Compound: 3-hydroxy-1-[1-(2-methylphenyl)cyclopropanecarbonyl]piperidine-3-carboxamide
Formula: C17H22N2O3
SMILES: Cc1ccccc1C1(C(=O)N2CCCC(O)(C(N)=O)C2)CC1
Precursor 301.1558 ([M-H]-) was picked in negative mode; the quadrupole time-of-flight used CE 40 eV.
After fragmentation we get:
157.0656(100)
115.0549(12)
125.0725(7)
184.0737(6)
131.0480(5)
256.1341(3)
98.0635(2)
CCS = 172.5
